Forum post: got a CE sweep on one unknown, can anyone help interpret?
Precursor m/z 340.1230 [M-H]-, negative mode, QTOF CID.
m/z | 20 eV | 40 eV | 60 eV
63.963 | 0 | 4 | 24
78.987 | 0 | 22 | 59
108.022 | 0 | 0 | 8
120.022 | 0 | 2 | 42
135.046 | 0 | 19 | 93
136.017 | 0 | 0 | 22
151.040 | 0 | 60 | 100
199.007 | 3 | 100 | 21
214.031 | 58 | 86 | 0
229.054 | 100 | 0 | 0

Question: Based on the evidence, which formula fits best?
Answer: C16H23NO5S
Question: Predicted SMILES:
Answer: COc1cc(S(=O)(=O)CC(=O)NC2CCCC2)c(C)cc1OC
